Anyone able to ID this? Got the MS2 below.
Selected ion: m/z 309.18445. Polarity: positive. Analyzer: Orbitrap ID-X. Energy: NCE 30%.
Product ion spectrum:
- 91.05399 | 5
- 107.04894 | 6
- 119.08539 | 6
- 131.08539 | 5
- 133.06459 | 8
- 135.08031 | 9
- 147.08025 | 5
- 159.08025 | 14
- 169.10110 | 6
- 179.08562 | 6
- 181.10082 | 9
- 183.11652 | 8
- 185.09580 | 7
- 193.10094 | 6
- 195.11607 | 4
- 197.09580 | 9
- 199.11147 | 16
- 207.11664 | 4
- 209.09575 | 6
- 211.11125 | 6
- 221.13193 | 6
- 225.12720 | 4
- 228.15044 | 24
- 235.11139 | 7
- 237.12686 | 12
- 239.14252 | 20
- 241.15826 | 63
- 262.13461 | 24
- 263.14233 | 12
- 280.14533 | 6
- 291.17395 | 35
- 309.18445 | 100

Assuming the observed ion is [M+H]+, M is 309.18445 - 1.0073 = 308.1772 Da.
Neutral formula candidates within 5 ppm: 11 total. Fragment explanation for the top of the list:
C11H22F2N6O2 -0.2 ppm, 82%
C16H25ClN4 +1.3 ppm, 68%
C21H24O2 -1.5 ppm, 100%
C12H26FN4O2P -1.8 ppm, 88%
C14H21FN6O +3.5 ppm, 82%
Record: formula C21H24O2; mass accuracy -1.5 ppm; RDBE 10; chosen by fragment support.
Explaining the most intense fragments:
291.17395 C21H23O+, loss of water (H2O)
263.14233 C19H19O+, loss of C2H6O
262.13461 C19H18O+, loss of C2H7O
241.15826 C17H21O+, loss of C4H4O
239.14252 C17H19O+, loss of C4H6O
237.12686 C17H17O+, loss of C4H8O
228.15044 C16H20O+, loss of C5H5O
199.11147 C14H15O+, loss of C7H10O
159.08025 C11H11O+, loss of C10H14O
Substructures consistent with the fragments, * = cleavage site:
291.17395 *C1(C#C)CCC2C3CCC4=CC(=O)CCC4=C3C=CC21CC
263.14233 *C1(C#C)CCC2C3CCC4=CC(=O)CCC4=C3C=CC21*
262.13461 *C1(C#C)CCC2C3CCC4=CC(=O)CCC4=C3C=CC21*
241.15826 *CC1C2CCC3=CC(=O)CCC3=C2C=CC1(*)CC
Thus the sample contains Gestrinone (C21H24O2), drawn as C#CC1(O)CCC2C3CCC4=CC(=O)CCC4=C3C=CC21CC.
